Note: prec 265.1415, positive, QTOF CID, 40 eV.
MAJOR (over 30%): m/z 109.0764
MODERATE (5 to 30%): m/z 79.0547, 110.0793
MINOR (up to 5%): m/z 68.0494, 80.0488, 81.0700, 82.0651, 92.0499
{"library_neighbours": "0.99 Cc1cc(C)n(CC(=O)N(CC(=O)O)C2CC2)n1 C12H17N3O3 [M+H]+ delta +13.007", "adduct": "[M+H]+", "neutral_mass": "264.1335", "candidate_formulas": "C16H21FS (-2.2 ppm), C11H16N6O2 (+2.8 ppm), C13H22F2OS (-6.5 ppm), C6H16F4N6O (+7.8 ppm); 13 CHNOPSFCl formulas within 10 ppm", "formula": "C11H16N6O2", "rdbe": "7", "groups": "urea, pyrazole", "name": "(1-{5-[(3,5-dimethyl-1H-pyrazol-1-yl)methyl]-1,2,4-oxadiazol-3-yl}ethyl)urea", "smiles": "Cc1cc(C)n(Cc2nc(C(C)NC(N)=O)no2)n1"}
